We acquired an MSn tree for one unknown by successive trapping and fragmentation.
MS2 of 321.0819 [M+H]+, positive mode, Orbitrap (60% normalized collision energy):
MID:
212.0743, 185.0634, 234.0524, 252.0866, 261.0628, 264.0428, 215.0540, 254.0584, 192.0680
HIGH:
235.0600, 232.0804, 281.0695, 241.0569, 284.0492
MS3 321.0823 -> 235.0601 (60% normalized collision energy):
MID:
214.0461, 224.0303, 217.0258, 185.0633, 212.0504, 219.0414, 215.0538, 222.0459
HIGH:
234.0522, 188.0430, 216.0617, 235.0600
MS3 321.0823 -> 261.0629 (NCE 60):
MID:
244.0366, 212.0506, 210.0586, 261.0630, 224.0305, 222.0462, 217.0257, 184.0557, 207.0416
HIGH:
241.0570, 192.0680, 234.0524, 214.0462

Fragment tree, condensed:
C14H11F6N2+ -(CH3F3N)-> C13H8F3N+
C14H11F6N2+ -(F3H3)-> C14H8F3N2+
Question: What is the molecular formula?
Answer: C14H10F6N2
Question: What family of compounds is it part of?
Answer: Biphenyls and derivatives
Question: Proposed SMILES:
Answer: Nc1ccc(-c2ccc(N)cc2C(F)(F)F)c(C(F)(F)F)c1
Question: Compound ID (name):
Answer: 2,2'-Bis(trifluoromethyl)benzidine
